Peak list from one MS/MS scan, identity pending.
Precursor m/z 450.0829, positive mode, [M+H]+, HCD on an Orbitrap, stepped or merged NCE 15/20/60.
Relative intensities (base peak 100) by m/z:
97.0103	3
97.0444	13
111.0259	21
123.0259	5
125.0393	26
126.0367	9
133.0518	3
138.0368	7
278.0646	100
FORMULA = C21H20FNO5S2
SMILES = COc1ccc(S(=O)(=O)C(CNC(=O)COc2ccccc2F)c2cccs2)cc1
